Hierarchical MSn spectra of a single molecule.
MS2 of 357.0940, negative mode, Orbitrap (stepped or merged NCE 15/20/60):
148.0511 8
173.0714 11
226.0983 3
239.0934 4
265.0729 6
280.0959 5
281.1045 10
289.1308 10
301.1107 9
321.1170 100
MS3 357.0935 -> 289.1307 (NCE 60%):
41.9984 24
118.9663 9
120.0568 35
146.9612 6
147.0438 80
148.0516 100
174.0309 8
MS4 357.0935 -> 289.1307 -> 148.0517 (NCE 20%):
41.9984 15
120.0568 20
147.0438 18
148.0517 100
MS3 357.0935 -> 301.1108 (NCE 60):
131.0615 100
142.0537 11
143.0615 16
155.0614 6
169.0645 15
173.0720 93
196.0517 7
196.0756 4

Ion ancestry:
C15H16ClF2N4O2- -(ClFH2)-> C15H14FN4O2-
Ion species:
[M+Cl]-
Candidate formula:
C15H16F2N4O2
Connectivity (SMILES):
CC(=O)Nc1cc(C(=O)Nc2cnn(C)c2C(F)F)ccc1C
Name:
N-[5-(difluoromethyl)-1-methyl-1H-pyrazol-4-yl]-3-acetamido-4-methylbenzamide
